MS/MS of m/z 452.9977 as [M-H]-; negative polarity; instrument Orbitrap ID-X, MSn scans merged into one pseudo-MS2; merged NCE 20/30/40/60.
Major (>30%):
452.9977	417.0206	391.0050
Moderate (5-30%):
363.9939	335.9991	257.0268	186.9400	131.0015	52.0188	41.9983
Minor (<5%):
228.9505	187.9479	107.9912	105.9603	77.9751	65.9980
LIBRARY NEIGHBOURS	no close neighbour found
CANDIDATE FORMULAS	C14H5F3N8O5S (-1.3 ppm), C18H15ClN2O6S2 (-2.3 ppm), C18H6F4N2O8 (-2.3 ppm), C11H7Cl2F3N10O3 (+4.0 ppm); 213 CHNOPSFCl formulas within 5 ppm
FORMULA	C18H15ClN2O6S2
FRAGMENTS	417.0206 C18H13N2O6S2-; 131.0015 C4H4ClN2O-; 52.0188 C3H2N-
CLASS	Benzodioxoles
SMILES	Cc1cc2c(cc1CC(=O)c1sccc1S(=O)(=O)Nc1onc(C)c1Cl)OCO2
NAME	Sitaxsentan
